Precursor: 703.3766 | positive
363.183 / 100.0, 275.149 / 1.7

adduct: [2M+Na]+
formula: C16H28N4O2S
instrument: Bruker timsTOF Pro 2
collision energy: 40 eV
ccs: 265.7
